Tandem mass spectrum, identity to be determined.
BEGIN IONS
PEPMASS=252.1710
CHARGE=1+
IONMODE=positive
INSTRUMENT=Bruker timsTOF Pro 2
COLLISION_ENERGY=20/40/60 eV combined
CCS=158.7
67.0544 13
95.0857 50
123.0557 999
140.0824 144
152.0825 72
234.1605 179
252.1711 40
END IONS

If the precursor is [M+H]+, then M = 252.1710 - 1.0073 = 251.1637 Da.
With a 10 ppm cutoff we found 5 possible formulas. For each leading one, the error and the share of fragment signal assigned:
C13H21N3O2 +1.4 ppm, 100%
C8H22ClN7 +4.8 ppm, 73%
C11H26NO3P -5.2 ppm, 96%
C12H26ClNO2 -5.9 ppm, 86%
Most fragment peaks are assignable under C13H21N3O2, so it is kept (+1.4 ppm, RDBE 5).
Given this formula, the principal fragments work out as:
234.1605 C13H20N3O+, loss of water (H2O)
152.0825 C7H10N3O+, loss of C6H12O
140.0824 C6H10N3O+, loss of C7H12O
123.0557 C6H7N2O+, loss of C7H15NO
95.0857 C7H11+, loss of C6H11N3O2
Explained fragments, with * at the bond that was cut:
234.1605 *C1CCCCC1CNC(=O)c1cc(C)n(C)n1
152.0825 *CNC(=O)c1cc(C)n(C)n1
140.0824 *NC(=O)c1cc(C)n(C)n1
123.0557 *C(=O)c1cc(C)n(C)n1
Note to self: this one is Cc1cc(C(=O)NCC2CCCCC2O)nn1C, C13H21N3O2.
